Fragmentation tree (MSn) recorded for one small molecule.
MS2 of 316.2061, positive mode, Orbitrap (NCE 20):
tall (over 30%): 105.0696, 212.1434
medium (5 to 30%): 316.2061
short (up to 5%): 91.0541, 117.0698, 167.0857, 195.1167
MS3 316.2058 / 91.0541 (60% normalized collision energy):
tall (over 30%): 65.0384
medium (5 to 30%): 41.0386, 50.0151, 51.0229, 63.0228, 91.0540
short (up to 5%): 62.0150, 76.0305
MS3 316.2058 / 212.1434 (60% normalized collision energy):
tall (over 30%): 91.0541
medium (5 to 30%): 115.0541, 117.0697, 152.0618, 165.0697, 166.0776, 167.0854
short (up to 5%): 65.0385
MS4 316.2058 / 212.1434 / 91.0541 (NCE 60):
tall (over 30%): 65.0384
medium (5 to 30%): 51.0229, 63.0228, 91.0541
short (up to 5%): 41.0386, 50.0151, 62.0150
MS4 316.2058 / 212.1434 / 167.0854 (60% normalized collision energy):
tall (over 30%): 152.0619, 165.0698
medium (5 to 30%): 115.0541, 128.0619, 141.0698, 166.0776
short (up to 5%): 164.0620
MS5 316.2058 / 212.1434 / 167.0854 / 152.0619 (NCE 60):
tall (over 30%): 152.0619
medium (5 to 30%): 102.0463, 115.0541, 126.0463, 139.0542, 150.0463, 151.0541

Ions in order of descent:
C23H26N+, minus C16H19N gives C7H7+
C23H26N+, minus C8H8 gives C15H18N+, minus C8H11N gives C7H7+
C23H26N+, minus C8H8 gives C15H18N+, minus C2H7N gives C13H11+, minus CH3 gives C12H8+
{"adduct": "[M+H]+", "formula": "C23H25N", "name": "fendiline", "smiles": "CC(NCCC(c1ccccc1)c1ccccc1)c1ccccc1"}
